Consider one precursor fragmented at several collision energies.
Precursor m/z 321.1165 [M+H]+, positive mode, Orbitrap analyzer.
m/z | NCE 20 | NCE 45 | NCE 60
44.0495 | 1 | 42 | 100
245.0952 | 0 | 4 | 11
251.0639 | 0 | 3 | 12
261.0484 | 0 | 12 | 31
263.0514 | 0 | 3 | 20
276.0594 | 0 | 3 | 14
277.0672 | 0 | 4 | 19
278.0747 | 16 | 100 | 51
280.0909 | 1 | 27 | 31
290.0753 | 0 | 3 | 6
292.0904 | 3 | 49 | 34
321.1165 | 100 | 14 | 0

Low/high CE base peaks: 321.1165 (C18H17N4S+) / 44.0495 (C2H6N+).
Main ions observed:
292.0904 C17H14N3S+, 280.0909 C16H14N3S+, 278.0747 C16H12N3S+, 277.0672 C16H11N3S+, 276.0594 C16H10N3S+, 263.0514 C15H9N3S+, 261.0484 C16H9N2S+, 251.0639 C15H11N2S+
So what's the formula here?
C18H16N4S
2D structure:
CN1CCc2nc3sc(C#N)c(N)c3c(-c3ccccc3)c2C1
